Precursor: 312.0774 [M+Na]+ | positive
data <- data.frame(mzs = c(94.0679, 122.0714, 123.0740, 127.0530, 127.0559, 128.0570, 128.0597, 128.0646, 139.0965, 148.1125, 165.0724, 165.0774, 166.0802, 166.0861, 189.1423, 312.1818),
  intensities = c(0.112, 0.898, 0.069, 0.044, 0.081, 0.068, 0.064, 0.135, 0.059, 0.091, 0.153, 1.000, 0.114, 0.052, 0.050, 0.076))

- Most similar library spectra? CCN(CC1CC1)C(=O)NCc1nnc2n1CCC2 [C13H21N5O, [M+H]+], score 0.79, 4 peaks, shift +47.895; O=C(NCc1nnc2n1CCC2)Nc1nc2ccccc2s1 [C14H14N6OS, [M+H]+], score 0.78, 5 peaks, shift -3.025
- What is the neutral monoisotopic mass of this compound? 289.0885
- Neutral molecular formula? C14H15N3O2S
- What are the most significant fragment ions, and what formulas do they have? 166.0861 C9H12NO2+; 165.0774 C9H11NO2+; 128.0570 C5H8N2O2+
- What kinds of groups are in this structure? amide; lactam; nitrile; piperazine; thiophene
- Tentative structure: C1CCC2NC(=O)CN(C(=O)c3cc(C#N)cs3)C2C1
- Instrument: Bruker timsTOF Pro 2
- Energy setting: stepped 20/40/60 eV
- CCS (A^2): 180.1
